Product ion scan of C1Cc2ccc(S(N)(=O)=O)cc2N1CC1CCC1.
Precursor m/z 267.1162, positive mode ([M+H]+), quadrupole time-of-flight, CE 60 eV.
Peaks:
Minor (≤ 5 %)	90.047 [C7H6+], 116.050 [C8H6N+]
Moderate (5–30 %)	89.039 [C7H5+]
Major (> 30 %)	91.055 [C7H7+], 117.058 [C8H7N+], 118.066 [C8H8N+]
